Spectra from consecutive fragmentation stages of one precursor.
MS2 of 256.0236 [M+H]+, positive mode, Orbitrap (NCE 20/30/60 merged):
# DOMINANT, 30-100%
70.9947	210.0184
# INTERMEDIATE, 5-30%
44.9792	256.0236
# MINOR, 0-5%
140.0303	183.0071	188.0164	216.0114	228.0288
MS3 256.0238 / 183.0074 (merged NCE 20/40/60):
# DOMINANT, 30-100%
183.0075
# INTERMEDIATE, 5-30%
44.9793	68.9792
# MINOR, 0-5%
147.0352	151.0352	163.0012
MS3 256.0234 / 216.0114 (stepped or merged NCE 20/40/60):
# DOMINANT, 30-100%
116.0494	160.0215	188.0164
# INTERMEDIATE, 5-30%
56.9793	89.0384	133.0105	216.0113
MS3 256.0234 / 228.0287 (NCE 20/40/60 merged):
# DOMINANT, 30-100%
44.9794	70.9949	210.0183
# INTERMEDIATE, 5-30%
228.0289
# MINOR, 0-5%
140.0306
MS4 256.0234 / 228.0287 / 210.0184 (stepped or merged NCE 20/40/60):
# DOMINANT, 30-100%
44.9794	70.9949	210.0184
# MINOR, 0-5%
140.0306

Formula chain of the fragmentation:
C11H8F2NO2S+, minus F2H2 gives C11H6NO2S+
C11H8F2NO2S+, minus CO gives C10H8F2NOS+, minus H2O gives C10H6F2NS+
Proposed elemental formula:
C11H7F2NO2S
Candidate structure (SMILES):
O=C(O)Cc1csc(-c2ccc(F)c(F)c2)n1
What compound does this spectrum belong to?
2-[2-(3,4-difluorophenyl)-1,3-thiazol-4-yl]acetic acid
